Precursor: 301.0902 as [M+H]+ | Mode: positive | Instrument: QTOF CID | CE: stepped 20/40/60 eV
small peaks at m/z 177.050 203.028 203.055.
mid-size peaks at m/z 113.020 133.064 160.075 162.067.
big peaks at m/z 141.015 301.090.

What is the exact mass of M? 300.0823
Which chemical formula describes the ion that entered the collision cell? C15H11F2N4O+
Q: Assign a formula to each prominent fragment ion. 141.015 C7H3F2O+; 113.020 C6H3F2+
What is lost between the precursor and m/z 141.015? C8H8N4
Predicted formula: C15H10F2N4O
Name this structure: 3,5-difluoro-N-[3-(4H-1,2,4-triazol-4-yl)phenyl]benzamide
What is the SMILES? O=C(Nc1cccc(-n2cnnc2)c1)c1cc(F)cc(F)c1
